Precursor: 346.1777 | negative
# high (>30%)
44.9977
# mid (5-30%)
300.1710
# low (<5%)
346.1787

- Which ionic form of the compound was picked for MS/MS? [M+HCOO]-
- Formulas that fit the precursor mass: C9H25ClFN7O (+0.6 ppm), C17H23N3O2 (+1.6 ppm), C14H24FN3O3 (-2.2 ppm), C16H28ClNO2 (-4.5 ppm); 10 CHNOPSFCl formulas within 5 ppm
- Molecular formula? C17H23N3O2
- Annotate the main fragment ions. 300.1710 C17H22N3O2-
- SMILES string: CC1(C)CCC(NC(=O)N2CCNC(=O)C2)c2ccccc21
- Instrument: Orbitrap ID-X
- Energy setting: NCE 15%
